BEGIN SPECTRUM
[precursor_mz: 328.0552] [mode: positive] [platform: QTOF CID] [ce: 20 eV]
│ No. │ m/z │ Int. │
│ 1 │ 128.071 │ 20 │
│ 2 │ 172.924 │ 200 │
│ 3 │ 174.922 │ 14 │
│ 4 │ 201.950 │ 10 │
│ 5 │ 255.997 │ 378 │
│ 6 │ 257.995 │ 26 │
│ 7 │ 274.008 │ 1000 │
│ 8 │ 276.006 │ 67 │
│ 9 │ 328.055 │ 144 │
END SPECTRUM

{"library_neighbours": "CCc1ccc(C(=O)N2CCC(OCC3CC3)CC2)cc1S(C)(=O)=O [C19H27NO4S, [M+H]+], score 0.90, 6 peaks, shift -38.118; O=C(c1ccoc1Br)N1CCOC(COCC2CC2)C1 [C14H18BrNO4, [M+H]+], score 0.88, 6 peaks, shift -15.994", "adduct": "[M+H]+", "neutral_mass": "327.0470", "formula": "C14H18BrNO3", "fragments": "274.008 C10H13BrNO3+; 255.997 C10H11BrNO2+; 172.924 C5H2BrO2+", "smiles": "O=C(c1occc1Br)N1CCCC(OCC2CC2)C1"}
